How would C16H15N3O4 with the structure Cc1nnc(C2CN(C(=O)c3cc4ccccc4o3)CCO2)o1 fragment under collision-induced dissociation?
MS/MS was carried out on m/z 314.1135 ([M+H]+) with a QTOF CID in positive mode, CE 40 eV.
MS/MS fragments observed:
pk 89.0390 9 "C7H5+", pk 99.0558 3 "C4H7N2O+", pk 145.0293 100 "C9H5O2+", pk 168.0773 4 "C7H10N3O2+", pk 188.0716 6 "C11H10NO2+"
